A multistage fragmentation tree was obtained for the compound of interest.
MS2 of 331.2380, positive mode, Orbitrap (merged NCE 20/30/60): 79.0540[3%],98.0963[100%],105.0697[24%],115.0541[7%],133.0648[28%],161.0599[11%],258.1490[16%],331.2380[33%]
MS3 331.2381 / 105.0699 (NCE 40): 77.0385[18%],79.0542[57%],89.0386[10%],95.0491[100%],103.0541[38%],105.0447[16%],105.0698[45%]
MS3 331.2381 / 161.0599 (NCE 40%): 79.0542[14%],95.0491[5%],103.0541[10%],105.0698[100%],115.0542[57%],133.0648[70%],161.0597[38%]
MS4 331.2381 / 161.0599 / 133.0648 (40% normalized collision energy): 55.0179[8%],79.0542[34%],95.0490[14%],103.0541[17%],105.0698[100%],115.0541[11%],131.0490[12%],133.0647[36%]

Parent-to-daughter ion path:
C20H31N2O2+, minus C12H22N2O2 gives C8H9+
C20H31N2O2+, minus C10H22N2 gives C10H9O2+, minus CO gives C9H9O+
1. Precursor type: [M+H]+
2. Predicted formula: C20H30N2O2
3. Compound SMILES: CCN(CC)CC1CCN(C(=O)C2CC2c2cccc(O)c2)CC1
